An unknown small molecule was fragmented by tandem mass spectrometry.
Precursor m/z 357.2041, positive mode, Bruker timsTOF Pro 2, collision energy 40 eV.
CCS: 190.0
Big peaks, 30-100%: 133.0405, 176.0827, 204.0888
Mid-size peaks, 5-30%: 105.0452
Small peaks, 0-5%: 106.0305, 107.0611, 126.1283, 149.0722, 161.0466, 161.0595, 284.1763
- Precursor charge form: [M+H]+
- State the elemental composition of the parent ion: C18H25N6O2+
- What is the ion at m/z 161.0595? C10H9O2+
- Which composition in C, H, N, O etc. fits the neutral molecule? C18H24N6O2
- Rings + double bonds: 10
- Proposed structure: Cn1nnc2cc(C(=O)N3CCNC(=O)C3CC3CCCCC3)cnc21
